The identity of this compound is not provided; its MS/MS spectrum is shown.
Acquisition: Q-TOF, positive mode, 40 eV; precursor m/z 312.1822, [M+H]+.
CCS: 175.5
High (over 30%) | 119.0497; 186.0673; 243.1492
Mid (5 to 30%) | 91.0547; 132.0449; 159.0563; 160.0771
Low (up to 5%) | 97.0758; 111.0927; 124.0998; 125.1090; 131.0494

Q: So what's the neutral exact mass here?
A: 311.1746
Q: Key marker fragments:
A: 91.0547 = benzyl/tropylium
Q: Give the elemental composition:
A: C17H21N5O
Q: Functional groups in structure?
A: amide; tertiary amine; benzene ring; piperazine
Q: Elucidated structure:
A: c1cccc(Cn2cncn2)c1C(=O)N1CCN(C2CC2)CC1
